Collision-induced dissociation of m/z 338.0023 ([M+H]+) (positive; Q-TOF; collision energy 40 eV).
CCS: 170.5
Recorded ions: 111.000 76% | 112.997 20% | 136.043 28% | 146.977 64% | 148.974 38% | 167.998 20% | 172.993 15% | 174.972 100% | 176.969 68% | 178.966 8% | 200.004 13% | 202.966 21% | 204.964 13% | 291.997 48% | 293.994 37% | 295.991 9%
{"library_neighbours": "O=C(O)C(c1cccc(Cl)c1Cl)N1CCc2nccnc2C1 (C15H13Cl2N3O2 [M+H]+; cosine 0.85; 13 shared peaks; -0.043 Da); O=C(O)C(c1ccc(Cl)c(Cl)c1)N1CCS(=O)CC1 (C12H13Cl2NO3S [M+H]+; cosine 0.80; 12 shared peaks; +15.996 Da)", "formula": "C12H13Cl2NO4S", "fragments": "174.972 C7H5Cl2O+; 146.977 C6H5Cl2+; 111.000 C6H4Cl+", "smiles": "O=C(O)C(c1cccc(Cl)c1Cl)N1CCS(=O)(=O)CC1"}
